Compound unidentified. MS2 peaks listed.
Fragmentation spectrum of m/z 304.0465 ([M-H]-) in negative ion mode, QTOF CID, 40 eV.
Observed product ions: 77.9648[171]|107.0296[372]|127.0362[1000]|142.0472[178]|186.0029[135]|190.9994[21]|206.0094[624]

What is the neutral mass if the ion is [M-H]-? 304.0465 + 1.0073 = 305.0538 Da.
Mass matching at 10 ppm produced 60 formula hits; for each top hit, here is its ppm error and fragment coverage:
C10H7F4N5O2 +0.6 ppm, 93%
C11H11F3N3O2P -1.1 ppm, 93%
C12H13F2NO4S +1.4 ppm, 100%
C8H12FN7OS2 +2.9 ppm, 93%
m/z 77.9648 fits C12H13F2NO4S (as NO2S-) and rules out C10H7F4N5O2.
The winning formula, C12H13F2NO4S, shows a +1.4 ppm deviation and RDBE 6.
Annotated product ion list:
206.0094 C7H6F2NO2S-, loss of C5H6O2
186.0029 C7H5FNO2S-, loss of C5H7FO2
127.0362 C7H5F2-, loss of C5H7NO4S
107.0296 C7H4F-, loss of C5H8FNO4S
77.9648 NO2S-, loss of C12H12F2O2
Assign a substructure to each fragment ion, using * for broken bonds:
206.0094 *NS(=O)(=O)c1cc(F)c(C)cc1F
127.0362 *c1cc(F)c(C)cc1F
77.9648 *NS(*)(=O)=O
Spectrum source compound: Cc1cc(F)c(S(=O)(=O)NC2CC(C(=O)O)C2)cc1F, C12H13F2NO4S.
